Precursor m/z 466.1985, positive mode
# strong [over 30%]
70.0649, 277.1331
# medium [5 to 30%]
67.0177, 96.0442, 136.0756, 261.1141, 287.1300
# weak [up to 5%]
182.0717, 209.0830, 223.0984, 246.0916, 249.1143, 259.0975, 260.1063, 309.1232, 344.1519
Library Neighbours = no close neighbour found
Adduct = [M+H]+
Neutral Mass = 465.1913
Candidate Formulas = C26H23N7O2 (-0.2 ppm), C13H30F3N9O2S2 (-0.8 ppm), C19H32ClF4NO5 (+1.5 ppm), C20H29Cl2N9 (-2.3 ppm), C16H37FN3O5PS2 (+3.4 ppm); 108 CHNOPSFCl formulas within 5 ppm
Formula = C26H23N7O2
Precursor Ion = C26H24N7O2+
Smiles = CC#CC(=O)N1CCCC1c1nc(-c2ccc(C(=O)Nc3ccccn3)cc2)c2c(N)nccn12
Name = Acalabrutinib
Instrument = Orbitrap ID-X
Collision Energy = NCE 60%
